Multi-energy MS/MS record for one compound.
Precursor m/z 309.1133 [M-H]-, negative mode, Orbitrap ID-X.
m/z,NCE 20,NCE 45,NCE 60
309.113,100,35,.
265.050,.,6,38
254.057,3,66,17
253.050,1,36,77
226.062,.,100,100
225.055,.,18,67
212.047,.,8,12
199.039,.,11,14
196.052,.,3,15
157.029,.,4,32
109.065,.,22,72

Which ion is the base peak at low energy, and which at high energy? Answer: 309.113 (C19H17O4-) and 226.062 (C14H10O3-), respectively.
What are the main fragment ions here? 254.057 C15H10O4-; 253.050 C15H9O4-; 226.062 C14H10O3-; 225.055 C14H9O3-; 212.047 C13H8O3-; 196.052 C13H8O2-. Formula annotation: C19H18O4. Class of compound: Phenylpropanoids and polyketides > 2-arylbenzofuran flavonoids. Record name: Moracin C. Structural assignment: CC(C)=CCc1c(O)cc(-c2cc3ccc(O)cc3o2)cc1O.
